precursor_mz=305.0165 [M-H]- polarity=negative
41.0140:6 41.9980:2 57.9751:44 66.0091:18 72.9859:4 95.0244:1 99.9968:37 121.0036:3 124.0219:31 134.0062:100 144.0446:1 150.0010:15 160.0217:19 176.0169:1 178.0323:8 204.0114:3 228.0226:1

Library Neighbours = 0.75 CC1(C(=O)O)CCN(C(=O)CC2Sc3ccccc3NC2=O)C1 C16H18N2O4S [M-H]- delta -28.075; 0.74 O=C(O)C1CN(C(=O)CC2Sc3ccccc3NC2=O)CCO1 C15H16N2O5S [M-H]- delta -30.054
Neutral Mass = 306.0245
Formula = C12H10N4O2S2
Diagnostic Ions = 41.9980 = cyanate
Smiles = O=C(CC1Sc2ccccc2NC1=O)Nc1nncs1
Instrument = Orbitrap ID-X
Collision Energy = NCE 60
